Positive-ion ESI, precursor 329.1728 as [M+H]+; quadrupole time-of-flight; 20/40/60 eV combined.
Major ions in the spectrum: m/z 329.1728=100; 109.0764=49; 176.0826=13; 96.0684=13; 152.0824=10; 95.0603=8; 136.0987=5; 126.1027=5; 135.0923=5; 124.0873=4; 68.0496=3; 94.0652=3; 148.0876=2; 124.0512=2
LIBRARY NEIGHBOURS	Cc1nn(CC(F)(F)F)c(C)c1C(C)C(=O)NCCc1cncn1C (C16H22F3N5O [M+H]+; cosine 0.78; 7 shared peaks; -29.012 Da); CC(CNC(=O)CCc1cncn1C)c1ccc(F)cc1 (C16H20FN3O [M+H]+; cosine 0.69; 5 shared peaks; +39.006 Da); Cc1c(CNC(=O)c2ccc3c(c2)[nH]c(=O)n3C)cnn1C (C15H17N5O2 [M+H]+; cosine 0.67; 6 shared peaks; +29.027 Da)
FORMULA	C16H20N6O2
FRAGMENTS	176.0826 C9H10N3O+, 109.0764 C6H9N2+, 96.0684 C5H8N2+
SMILES	c12cc(=O)[nH]n1c(C)c(CC(=O)NCCc1cncn1C)c(C)n2
